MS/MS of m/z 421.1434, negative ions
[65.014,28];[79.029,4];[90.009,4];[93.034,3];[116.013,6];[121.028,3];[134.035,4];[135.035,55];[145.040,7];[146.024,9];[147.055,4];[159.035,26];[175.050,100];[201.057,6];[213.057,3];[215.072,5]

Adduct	[M-H]-
Neutral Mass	422.1503
Formula	C21H19FN6O3
Fragments	175.050 C7H5N5O-; 147.055 C6H5N5-
Smiles	OCCNc1nc(NCc2ccc3c(c2)OCO3)nc2c1cnn2-c1ccc(F)cc1
Instrument	Orbitrap ID-X
Collision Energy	NCE 60%
